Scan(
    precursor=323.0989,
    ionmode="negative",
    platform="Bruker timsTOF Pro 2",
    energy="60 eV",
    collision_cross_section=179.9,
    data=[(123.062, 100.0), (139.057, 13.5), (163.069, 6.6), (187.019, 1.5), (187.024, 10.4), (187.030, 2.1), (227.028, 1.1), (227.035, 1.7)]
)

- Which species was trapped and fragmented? [M-H]-
- Monoisotopic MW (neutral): 324.1056
- Composition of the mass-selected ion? C14H16FN4O2S-
- What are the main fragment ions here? 187.024 C8H8FO2S-; 123.062 C8H8F-
- Which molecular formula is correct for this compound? C14H17FN4O2S
- Deduced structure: Cc1cc(S(=O)(=O)Nc2nc3n(n2)CCCC3)cc(C)c1F
